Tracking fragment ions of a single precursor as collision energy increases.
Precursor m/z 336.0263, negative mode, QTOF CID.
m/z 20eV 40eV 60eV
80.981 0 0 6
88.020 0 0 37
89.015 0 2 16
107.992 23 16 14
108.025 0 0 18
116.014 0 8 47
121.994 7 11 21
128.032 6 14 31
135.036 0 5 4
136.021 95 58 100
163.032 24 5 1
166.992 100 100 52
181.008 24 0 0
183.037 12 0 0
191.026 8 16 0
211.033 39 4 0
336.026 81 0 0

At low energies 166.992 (C6H3N2O2S-) dominates the spectrum; 136.021 (C7H3FNO-) does so at high energies.
ADDUCT	[M-H]-
FORMULA	C14H9F2N3O3S
NAME	N-(2,4-difluorophenyl)-2-[5-oxo-3-(thiophen-2-yl)-4,5-dihydro-1,2,4-oxadiazol-4-yl]acetamide
SMILES	O=C(Cn1c(-c2cccs2)noc1=O)Nc1ccc(F)cc1F
